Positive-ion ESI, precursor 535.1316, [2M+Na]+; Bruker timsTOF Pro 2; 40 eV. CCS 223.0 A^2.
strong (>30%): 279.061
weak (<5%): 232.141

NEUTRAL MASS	256.0709
FORMULA	C11H8N6O2
